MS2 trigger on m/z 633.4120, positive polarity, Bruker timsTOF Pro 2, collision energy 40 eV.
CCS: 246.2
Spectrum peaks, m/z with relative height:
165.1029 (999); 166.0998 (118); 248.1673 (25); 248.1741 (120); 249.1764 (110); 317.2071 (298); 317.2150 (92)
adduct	[2M+H]+
neutral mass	316.2012
precursor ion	C32H49N12O2+
fragments	317.2071 C16H25N6O+, 248.1741 C14H22N3O+, 165.1029 C9H13N2O+
formula	C16H24N6O
rdbe	8
groups	amide; piperidine; pyrazole
smiles	Cn1cc(C(=O)N2CCCC(n3ccnn3)C2)c(C(C)(C)C)n1
